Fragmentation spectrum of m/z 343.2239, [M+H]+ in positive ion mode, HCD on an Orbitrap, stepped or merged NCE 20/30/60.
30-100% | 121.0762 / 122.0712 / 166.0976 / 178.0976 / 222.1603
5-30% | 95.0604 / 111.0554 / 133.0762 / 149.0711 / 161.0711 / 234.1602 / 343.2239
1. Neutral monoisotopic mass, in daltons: 342.2168
2. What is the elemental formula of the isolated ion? C18H27N6O+
3. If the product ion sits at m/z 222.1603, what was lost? C6H7N3
4. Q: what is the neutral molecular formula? C18H26N6O
5. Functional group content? lactam; aniline nitrogen; pyrazole; pyrimidine
6. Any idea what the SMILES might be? Cc1cnc(NCC2CC(=O)N(C(C)(C)C)C2c2cnn(C)c2)nc1
